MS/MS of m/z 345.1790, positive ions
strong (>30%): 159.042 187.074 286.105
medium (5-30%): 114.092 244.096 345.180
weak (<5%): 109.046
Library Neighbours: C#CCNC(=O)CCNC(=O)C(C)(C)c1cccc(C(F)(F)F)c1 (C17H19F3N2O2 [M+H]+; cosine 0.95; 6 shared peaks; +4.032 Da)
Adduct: [M+H]+
Formula: C17H23F3N2O2
Precursor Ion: C17H24F3N2O2+
Fragments: 286.105 C14H15F3NO2+, 244.096 C12H13F3NO+, 187.074 C10H10F3+, 114.092 C6H12NO+
Groups: amide; benzene ring; trifluoromethyl
Smiles: CC(C)NC(=O)CCNC(=O)C(C)(C)c1cccc(C(F)(F)F)c1
Name: 2-methyl-N-{2-[(propan-2-yl)carbamoyl]ethyl}-2-[3-(trifluoromethyl)phenyl]propanamide
Instrument: Bruker timsTOF Pro 2
Collision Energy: 20/40/60 eV combined
Ccs: 184.5
